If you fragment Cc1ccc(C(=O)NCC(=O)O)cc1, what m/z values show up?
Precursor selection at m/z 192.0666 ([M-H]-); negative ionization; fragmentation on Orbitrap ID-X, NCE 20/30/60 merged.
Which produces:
+++, 30-100%:
192.066 [C10H10NO3-]	148.076 [C9H10NO-]
++, 5-30%:
91.055 [C7H7-]
+, 0-5%:
146.061 [C9H8NO-]
